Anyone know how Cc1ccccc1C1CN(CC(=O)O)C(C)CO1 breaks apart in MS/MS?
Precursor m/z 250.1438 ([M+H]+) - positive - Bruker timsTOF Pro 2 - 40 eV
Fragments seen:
# Ion m/z  RA (%)  Ion
91.055  29  C7H7+
103.055  3  C8H7+
105.071  38  C8H9+
115.055  17  C9H7+
116.063  11  C9H8+
117.071  46  C9H9+
118.065  5  C8H8N+
119.086  61  C9H11+
128.063  3  C10H8+
129.071  19  C10H9+
130.066  38  C9H8N+
131.074  87  C9H9N+
133.089  15  C9H11N+
144.082  32  C10H10N+
146.097  100  C10H12N+
160.112  7  C11H14N+
CCS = 158.8
